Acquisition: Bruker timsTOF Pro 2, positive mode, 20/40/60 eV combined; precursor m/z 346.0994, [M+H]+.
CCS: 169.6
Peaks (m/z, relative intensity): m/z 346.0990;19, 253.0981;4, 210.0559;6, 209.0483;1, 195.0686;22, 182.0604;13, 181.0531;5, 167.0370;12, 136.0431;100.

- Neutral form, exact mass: 345.0914
- Which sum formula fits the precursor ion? C14H21ClN3O3S+
- Which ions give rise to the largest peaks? 195.0686 C10H12ClN2+, 167.0370 C8H8ClN2+, 136.0431 C4H10NO2S+
- Suggest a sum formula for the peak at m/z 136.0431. C4H10NO2S+
- What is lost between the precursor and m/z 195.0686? C4H9NO3S
- Composition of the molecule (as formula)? C14H20ClN3O3S
- In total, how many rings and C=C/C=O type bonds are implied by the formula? 6
- Functional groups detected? amide, aniline nitrogen, sulfonamide, benzene ring, aryl chloride
- Which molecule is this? N-[2-(7-chloro-4-methyl-1,2,3,4-tetrahydroquinoxalin-1-yl)-2-oxoethyl]-N-methylethane-1-sulfonamide
- What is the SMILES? c1cc(Cl)cc2c1N(C)CCN2C(=O)CN(C)S(=O)(=O)CC
